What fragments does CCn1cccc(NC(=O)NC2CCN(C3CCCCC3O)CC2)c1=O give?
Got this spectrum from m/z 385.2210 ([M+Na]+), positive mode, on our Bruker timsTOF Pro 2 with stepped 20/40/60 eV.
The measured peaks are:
```text
140.051,5
164.143,9 (C11H18N+)
187.045,12
187.051,9 (C10H7N2O2+)
221.162,100 (C11H22N2NaO+)
222.156,8 (C10H21N3NaO+)
222.161,7 (C12H20N3O+)
385.218,25 (C19H30N4NaO3+)
```
Collision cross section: 196.2
